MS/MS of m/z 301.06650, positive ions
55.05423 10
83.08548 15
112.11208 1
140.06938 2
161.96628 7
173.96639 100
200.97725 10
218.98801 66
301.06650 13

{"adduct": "[M+H]+", "formula": "C11H17BrN4O", "precursor_ion": "C11H18BrN4O+", "fragments": "218.98801 C5H8BrN4O+, 200.97725 C5H6BrN4+, 173.96639 C4H5BrN3+, 161.96628 C3H5BrN3+, 83.08548 C6H11+, 55.05423 C4H7+", "groups": "amide, pyrazole, aryl bromide", "smiles": "n1(CC(=O)NC2CCCCC2)cc(Br)c(N)n1", "instrument": "Orbitrap ID-X", "collision_energy": "30% (normalized)"}
